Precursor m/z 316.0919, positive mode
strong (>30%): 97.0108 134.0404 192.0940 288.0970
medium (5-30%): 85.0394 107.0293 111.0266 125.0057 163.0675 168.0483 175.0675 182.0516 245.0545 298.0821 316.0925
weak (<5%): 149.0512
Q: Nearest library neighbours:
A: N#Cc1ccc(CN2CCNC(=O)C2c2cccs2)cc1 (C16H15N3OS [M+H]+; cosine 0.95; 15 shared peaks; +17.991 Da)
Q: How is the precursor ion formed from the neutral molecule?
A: [M+H]+
Q: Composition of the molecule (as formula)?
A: C16H14FN3OS
Q: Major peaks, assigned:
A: 192.0940 C10H11FN3+; 134.0404 C8H5FN+; 97.0108 C5H5S+
Q: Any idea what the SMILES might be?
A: N#Cc1ccc(F)c(CN2CCNC(=O)C2c2cccs2)c1
Q: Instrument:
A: Bruker timsTOF Pro 2
Q: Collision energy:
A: 20/40/60 eV combined
Q: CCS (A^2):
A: 173.1
